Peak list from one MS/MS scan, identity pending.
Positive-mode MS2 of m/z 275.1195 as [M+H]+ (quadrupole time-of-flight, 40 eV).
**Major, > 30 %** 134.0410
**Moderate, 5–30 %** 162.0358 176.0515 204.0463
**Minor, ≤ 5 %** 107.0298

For [M+H]+ the neutral molecule weighs 275.1195 - 1.0073 = 274.1122.
At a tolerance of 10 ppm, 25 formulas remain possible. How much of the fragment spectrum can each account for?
C8H15FN8S -0.8 ppm, 100%
C15H15FN2O2 +1.7 ppm, 100%
C12H16F2N2O3 -2.5 ppm, 100%
C8H12F2N8O +7.3 ppm, 100%
Coverage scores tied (C15H15FN2O2, C8H15FN8S); formula set to C15H15FN2O2 (+1.7 ppm, RDBE 9).
Fragment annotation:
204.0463 C11H7FNO2+, loss of pyrrolidine (C4H9N)
176.0515 C10H7FNO+, loss of C5H9NO
162.0358 C9H5FNO+, loss of C6H11NO
134.0410 C8H5FN+, loss of C7H11NO2
Answer: C15H15FN2O2, Cc1oc(-c2ccccc2F)nc1C(=O)N1CCCC1
